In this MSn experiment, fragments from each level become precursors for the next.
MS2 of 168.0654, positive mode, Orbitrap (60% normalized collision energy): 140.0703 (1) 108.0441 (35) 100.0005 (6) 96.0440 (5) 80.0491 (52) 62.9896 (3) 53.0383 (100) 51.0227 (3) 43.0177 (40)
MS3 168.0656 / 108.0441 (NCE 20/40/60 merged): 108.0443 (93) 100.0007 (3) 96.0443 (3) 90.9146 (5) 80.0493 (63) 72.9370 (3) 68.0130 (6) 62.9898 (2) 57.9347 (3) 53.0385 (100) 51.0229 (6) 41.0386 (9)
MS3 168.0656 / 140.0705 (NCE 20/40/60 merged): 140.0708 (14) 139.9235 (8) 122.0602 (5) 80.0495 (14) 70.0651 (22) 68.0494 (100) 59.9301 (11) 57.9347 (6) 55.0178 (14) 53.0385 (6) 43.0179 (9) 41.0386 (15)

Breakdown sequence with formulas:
C8H10NO3+, minus C2H4O2 gives C6H6NO+
C8H10NO3+, minus CO gives C7H10NO2+
Adduct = [M+H]+
Formula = C8H9NO3
Smiles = Cc1oc(C2CC2)nc1C(=O)O
